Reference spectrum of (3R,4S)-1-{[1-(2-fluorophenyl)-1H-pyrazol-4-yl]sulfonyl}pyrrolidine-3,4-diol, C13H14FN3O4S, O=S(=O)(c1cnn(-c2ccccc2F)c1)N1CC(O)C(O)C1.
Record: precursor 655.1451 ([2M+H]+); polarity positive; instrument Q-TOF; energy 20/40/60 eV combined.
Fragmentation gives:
163.0662:0.07 "C9H8FN2+"
210.0501:0.14 "C9H9FN3S+"
328.0759:1.00 "C13H15FN3O4S+"
CCS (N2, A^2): 244.3
